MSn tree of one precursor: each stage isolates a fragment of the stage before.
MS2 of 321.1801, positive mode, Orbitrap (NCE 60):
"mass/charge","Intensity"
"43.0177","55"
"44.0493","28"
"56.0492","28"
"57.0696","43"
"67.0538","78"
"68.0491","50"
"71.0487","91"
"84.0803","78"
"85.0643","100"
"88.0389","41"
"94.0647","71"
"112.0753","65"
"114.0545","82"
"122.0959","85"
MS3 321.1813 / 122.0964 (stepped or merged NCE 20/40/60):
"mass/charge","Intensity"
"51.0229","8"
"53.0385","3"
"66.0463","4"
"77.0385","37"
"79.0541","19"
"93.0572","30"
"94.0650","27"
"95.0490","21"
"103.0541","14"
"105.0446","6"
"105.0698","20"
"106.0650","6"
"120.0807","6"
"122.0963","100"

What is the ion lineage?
C17H25N2O4+, minus C9H13NO4 gives C8H12N+
adduct	[M+H]+
formula	C17H24N2O4
smiles	CCc1ccccc1NC(=O)CC(NCC1CCCO1)C(=O)O
name	4-(2-ethylanilino)-4-oxo-2-(oxolan-2-ylmethylamino)butanoic acid
